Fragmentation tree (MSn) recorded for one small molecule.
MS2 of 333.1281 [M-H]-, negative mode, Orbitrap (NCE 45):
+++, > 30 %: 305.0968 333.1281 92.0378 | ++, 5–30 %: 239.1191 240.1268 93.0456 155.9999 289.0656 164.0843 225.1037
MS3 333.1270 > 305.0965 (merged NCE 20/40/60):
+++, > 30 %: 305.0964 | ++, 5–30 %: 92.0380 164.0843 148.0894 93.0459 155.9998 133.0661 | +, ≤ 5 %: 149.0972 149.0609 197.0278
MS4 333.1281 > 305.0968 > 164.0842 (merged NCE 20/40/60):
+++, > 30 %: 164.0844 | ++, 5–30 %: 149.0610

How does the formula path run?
C17H21N2O3S- -(C2H4)-> C15H17N2O3S-
Formula	C17H22N2O3S
Smiles	CCOc1ccc(C(C)(C)C)cc1S(=O)(=O)Nc1ccncc1
Name	5-tert-Butyl-2-ethoxy-N-pyridin-4-yl-benzenesulfonamide
